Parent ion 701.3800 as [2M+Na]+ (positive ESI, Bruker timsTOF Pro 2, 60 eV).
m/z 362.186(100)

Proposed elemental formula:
C20H25N3O2
Any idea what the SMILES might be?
Cc1cc(C2CCCN(C(=O)c3ccc(OCC4CC4)cc3)C2)n[nH]1
